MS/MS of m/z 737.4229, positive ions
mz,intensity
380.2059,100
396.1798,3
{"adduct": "[2M+Na]+", "formula": "C19H27N5O2", "fragments": "380.2059 C19H27N5NaO2+", "instrument": "Bruker timsTOF Pro 2", "collision_energy": "stepped 20/40/60 eV", "ccs": "273.8"}
